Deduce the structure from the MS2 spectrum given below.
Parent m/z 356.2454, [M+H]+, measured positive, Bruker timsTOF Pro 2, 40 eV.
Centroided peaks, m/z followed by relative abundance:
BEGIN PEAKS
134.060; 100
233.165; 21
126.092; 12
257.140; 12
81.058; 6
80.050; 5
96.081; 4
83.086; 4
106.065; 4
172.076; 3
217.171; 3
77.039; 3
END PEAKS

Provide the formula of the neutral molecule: C20H29N5O. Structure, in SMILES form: Cc1cc(C(=O)N2CCC(C)CC2)ccc1NCc1cn(C(C)C)nn1.
